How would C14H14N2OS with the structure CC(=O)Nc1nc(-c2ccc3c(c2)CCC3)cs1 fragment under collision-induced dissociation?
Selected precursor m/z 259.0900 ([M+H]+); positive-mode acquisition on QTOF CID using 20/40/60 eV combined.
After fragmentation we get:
ABUNDANT [> 30 %]: 147.0270; 217.0803 [C12H13N2S+]; 259.0908 [C14H15N2OS+]. LESS ABUNDANT [5–30 %]: 131.0861; 141.0705; 162.0377; 175.0575; 189.0492 [C10H9N2S+]; 190.0669. LOW ABUNDANCE [≤ 5 %]: 115.0546 [C9H7+]; 158.0970.
